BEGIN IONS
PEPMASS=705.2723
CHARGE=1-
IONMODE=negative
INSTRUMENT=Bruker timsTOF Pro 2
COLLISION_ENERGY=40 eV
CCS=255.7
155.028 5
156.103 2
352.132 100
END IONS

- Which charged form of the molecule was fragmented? [2M-H]-
- Top-ranked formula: C18H24ClNO4
- Major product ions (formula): 352.132 C18H23ClNO4-; 155.028 C8H8ClO-
- Number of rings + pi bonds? 7
- Annotation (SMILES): C(=O)(COc1cc(C)c(Cl)c(C)c1)N1CCCC(CCC(=O)O)C1
